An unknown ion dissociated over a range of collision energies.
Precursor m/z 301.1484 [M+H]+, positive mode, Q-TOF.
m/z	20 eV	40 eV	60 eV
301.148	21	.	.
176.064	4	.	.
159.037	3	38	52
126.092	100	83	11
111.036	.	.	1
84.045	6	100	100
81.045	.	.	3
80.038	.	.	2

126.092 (C7H12NO+) is most intense at low collision energy but is overtaken by 84.045 (C4H6NO+) at high collision energy.
Composition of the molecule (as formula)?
C13H18F2N4O2
Can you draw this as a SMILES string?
CC(C)N1CC(NC(=O)c2cc(C(F)F)n(C)n2)CC1=O
